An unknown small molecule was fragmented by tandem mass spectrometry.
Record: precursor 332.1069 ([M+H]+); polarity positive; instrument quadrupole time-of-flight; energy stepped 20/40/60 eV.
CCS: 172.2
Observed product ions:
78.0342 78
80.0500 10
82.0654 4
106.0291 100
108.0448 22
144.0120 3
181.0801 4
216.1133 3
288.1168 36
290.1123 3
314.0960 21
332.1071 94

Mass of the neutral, [M+H]+ basis: 332.1069 - 1.0073 = 331.0996 Da
67 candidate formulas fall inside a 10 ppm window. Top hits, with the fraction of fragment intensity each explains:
C16H17N3O3S +1.7 ppm, 99%
C13H18FN3O4S -1.8 ppm, 99%
C11H12F3N7O2 -2.5 ppm, 98%
C14H19FNO5P +3.4 ppm, 98%
C10H18N7O2PS +4.8 ppm, 99%
C16H17N3O3S and C13H18FN3O4S explain the fragments about equally well. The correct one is C16H17N3O3S (+1.7 ppm, RDBE 10).
Fragments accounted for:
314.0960 C16H16N3O2S+, loss of water (H2O)
288.1168 C15H18N3OS+, loss of carbon dioxide (CO2)
108.0448 C6H6NO+, loss of C10H12N2O2S
106.0291 C6H4NO+, loss of C10H14N2O2S
82.0654 C5H8N+, loss of C11H10N2O3S
80.0500 C5H6N+, loss of C11H12N2O3S
78.0342 C5H4N+, loss of C11H14N2O3S
These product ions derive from Cc1nc(C2CCN(C(=O)c3cccnc3)CC2)sc1C(=O)O, molecular formula C16H17N3O3S.
